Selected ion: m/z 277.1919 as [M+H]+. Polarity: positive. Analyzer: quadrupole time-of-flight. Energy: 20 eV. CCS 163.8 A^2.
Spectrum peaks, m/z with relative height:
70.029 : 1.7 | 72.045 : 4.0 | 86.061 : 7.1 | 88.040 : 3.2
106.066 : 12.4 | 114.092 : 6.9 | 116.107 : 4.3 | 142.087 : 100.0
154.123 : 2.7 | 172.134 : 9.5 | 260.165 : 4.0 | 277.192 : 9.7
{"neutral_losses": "H3N (ammonia) to 260.165", "formula": "C16H24N2O2", "rdbe": "6", "name": "3-amino-1-(2,3-dimethylmorpholin-4-yl)-2-methyl-3-phenylpropan-1-one", "smiles": "CC1OCCN(C(=O)C(C)C(N)c2ccccc2)C1C"}
